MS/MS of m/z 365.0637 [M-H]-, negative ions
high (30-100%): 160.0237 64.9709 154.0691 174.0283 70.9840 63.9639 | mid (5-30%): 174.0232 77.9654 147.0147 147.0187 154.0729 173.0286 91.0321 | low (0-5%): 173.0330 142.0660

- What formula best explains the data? C16H18N2O4S2
- Main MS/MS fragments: 174.0232 C6H8NO3S-; 173.0286 C7H9O3S-; 160.0237 C9H6NS-; 77.9654 NO2S-; 70.9840 C2HNS-; 64.9709 HO2S-; 63.9639 O2S-
- Which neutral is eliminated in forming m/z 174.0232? C10H9NOS
- 2D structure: O=C(O)CC1CCCN(S(=O)(=O)c2csc(-c3ccccc3)n2)C1
- Which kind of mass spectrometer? Bruker timsTOF Pro 2
- Collision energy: 60 eV
- Collision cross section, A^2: 181.4
